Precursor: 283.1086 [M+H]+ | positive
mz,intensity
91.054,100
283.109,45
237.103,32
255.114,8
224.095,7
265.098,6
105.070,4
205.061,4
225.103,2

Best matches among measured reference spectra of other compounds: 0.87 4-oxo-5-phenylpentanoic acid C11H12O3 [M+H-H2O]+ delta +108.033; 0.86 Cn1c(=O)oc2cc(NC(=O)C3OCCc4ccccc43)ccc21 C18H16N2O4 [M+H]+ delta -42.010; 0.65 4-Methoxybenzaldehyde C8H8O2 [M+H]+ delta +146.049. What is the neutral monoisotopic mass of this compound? 282.1004. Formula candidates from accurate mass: C9H20ClN4O2P (+0.3 ppm), C10H20Cl2N4O (-0.3 ppm), C9H14N8OS (+0.7 ppm), C16H14N2O3 (+3.1 ppm); 14 CHNOPSFCl formulas within 5 ppm. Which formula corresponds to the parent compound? C16H14N2O3. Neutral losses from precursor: H2O (water) to 265.098; CO (carbon monoxide) to 255.114; CH2O2 (formic acid (or H2O + CO)) to 237.103; C6H6 (benzene) to 205.061. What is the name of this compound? bendazac. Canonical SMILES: O=C(O)COc1nn(Cc2ccccc2)c2ccccc12. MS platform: Orbitrap ID-X. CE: NCE 20.
